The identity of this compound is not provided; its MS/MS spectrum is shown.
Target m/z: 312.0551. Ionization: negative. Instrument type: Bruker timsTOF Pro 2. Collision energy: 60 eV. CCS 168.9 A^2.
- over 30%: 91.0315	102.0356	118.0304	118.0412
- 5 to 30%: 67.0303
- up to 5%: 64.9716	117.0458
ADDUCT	[M-H]-
FORMULA	C14H11N5O2S
SMILES	N#Cc1ccc(S(=O)(=O)NCc2nnc3ccccn23)cc1
